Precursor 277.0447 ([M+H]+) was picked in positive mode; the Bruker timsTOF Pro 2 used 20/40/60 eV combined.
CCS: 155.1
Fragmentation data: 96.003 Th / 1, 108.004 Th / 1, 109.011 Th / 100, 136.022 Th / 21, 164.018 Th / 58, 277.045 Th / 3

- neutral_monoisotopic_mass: 276.0369
- Molecular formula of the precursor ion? C13H10FN2O2S+
- Molecular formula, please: C13H9FN2O2S
- Hydrogen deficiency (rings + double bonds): 10
- Detected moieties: pyridine, thiophene, aryl fluoride
- Structure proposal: O=c1ccc(F)cn1Cc1coc(-c2cccs2)n1
